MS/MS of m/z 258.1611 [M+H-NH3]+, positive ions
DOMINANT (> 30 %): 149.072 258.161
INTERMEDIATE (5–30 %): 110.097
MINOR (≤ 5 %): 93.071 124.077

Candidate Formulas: C14H27ClN2O (-3.0 ppm), C15H22N4O (+3.7 ppm), C8H19FN10 (+9.3 ppm); 9 CHNOPSFCl formulas within 10 ppm
Formula: C15H22N4O
Fragments: 149.072 C8H9N2O+; 124.077 C7H10NO+; 110.097 C7H12N+
Name: 8-amino-N-(2,5-dimethylpyridin-4-yl)-6-azaspiro[3.4]octane-6-carboxamide
Smiles: Cc1cc(NC(=O)N2CC(N)C3(CCC3)C2)c(C)cn1
Instrument: Bruker timsTOF Pro 2
Collision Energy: 20 eV
Ccs: 166.0
